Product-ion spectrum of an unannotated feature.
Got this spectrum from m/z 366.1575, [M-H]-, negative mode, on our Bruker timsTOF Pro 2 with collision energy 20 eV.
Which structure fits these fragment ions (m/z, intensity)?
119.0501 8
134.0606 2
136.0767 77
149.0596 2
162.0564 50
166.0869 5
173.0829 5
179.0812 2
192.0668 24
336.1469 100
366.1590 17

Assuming [M-H]-, what neutral mass results? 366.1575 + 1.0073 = 367.1648 Da.
Accurate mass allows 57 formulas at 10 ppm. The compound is C19H21N5O3 (+0.9 ppm, 12 rings plus double bonds).
With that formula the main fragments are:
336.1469 C18H18N5O2-, loss of formaldehyde (CH2O)
192.0668 C10H10NO3-, loss of C9H10N4
162.0564 C9H8NO2-, loss of C10H12N4O
136.0767 C8H10NO-, loss of C11H10N4O2
119.0501 C8H7O-, loss of C11H13N5O2
The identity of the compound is CC(CO)(NC(=O)Nc1ccn(Cc2ccccn2)n1)c1cccc(O)c1, formula C19H21N5O3.
